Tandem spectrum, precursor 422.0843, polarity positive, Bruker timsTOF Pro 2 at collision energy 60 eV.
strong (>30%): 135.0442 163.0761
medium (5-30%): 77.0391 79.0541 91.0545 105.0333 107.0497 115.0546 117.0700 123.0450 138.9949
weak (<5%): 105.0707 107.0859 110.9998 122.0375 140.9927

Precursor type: [M+H]+. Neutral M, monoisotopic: 421.0751. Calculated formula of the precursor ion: C20H21ClNO5S+. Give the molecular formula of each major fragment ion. 163.0761 C10H11O2+; 135.0442 C8H7O2+; 107.0497 C7H7O+. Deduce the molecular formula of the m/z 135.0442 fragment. C8H7O2+. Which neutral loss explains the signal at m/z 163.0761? C10H10ClNO3S. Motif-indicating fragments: 91.0545 = benzyl/tropylium, 77.0391 = phenyl. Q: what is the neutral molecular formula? C20H20ClNO5S. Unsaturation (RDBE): 11. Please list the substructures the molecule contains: amide; sulfone; benzene ring; aryl chloride. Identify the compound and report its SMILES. O=C(NCc1cccc2c1OCCCO2)C1(S(=O)(=O)c2ccc(Cl)cc2)CC1.
